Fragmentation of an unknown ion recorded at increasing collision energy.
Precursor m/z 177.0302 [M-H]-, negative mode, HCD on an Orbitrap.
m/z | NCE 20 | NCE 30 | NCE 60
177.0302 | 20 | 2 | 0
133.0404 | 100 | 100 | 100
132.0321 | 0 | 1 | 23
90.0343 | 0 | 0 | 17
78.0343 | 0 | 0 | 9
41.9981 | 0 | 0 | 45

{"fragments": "133.0404 C7H5N2O-; 41.9981 CNO-", "formula": "C8H6N2O3", "smiles": "O=C(O)c1cccc2[nH]c(=O)[nH]c12"}
